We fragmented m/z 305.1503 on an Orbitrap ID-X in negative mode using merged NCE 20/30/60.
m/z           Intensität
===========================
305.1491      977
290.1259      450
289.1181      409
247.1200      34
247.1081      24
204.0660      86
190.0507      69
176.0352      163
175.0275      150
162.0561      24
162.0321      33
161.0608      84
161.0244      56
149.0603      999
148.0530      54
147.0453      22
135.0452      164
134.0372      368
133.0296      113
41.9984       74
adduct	[M-H]-
neutral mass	306.1580
formula	C16H22N2O4
precursor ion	C16H21N2O4-
neutral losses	CH3 (a methyl radical) to 290.1259
diagnostic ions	41.9984 = cyanate
smiles	COc1cc(C=CC(=O)NCCCCNC(C)=O)ccc1O
